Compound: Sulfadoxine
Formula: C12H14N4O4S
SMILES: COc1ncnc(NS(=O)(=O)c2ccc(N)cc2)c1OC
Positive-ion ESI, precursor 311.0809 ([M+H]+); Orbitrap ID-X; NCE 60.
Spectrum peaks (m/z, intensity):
108.0443 (999); 92.0493 (963) (C6H6N+); 65.0384 (330); 154.0613 (312) (C6H8N3O2+); 110.0600 (278)
140.0456 (276) (C5H6N3O2+); 141.0534 (184) (C5H7N3O2+); 156.0770 (145) (C6H10N3O2+); 45.0446 (99); 80.0493 (71)
113.0345 (69); 93.0572 (50) (C6H7N+); 112.0505 (48) (C4H6N3O+); 156.0116 (44) (C6H6NO2S+); 156.0405 (40)
212.0700 (35); 68.0493 (32); 126.0662 (29) (C5H8N3O+)
